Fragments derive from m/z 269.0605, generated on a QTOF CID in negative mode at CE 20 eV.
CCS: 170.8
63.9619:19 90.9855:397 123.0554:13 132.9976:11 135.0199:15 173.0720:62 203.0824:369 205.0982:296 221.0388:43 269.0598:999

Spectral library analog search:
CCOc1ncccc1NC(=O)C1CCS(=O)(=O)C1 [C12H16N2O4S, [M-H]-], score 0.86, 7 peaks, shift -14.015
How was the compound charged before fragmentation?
[M-H]-
Enter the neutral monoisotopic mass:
270.0674
Which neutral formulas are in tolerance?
C11H14N2O4S (+1.3 ppm), C11H12ClFN4O (-2.2 ppm), C9H16FO6P (+3.4 ppm), C6H9F3N6O3 (-3.9 ppm), C9H19O5PS (-4.8 ppm); 39 CHNOPSFCl formulas within 10 ppm
Based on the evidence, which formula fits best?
C11H14N2O4S
What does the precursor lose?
O2S (sulfur dioxide) to 205.0982
What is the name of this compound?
N-(2-methoxypyridin-3-yl)-1,1-dioxo-1lambda6-thiolane-3-carboxamide
Structure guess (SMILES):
COc1ncccc1NC(=O)C1CCS(=O)(=O)C1
